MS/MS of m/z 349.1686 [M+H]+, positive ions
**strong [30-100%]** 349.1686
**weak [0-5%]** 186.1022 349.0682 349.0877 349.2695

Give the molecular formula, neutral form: C17H24N4O2S
What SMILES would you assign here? c1cccnc1-c1cc(C2CC2)n(CCNS(=O)(=O)CCCC)n1
Instrument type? Orbitrap ID-X
CE: 20% (normalized)
